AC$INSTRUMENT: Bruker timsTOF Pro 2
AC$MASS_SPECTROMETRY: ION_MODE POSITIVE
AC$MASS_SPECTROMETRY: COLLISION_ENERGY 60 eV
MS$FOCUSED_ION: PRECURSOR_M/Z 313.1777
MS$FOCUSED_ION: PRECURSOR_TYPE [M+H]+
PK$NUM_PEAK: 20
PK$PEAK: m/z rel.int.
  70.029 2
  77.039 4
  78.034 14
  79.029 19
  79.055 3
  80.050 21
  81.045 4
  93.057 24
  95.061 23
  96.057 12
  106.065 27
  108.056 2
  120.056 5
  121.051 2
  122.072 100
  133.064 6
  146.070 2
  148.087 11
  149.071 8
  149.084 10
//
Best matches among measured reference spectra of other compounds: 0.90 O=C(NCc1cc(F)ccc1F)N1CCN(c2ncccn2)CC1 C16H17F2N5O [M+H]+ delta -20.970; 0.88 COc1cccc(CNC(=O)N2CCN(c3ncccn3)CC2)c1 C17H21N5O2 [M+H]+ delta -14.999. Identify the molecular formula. C16H20N6O. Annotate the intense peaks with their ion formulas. 122.072 C6H8N3+, 106.065 C7H8N+, 95.061 C5H7N2+, 93.057 C6H7N+, 80.050 C5H6N+. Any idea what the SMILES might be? O=C(NCCc1cccnc1)N1CCN(c2ncccn2)CC1.
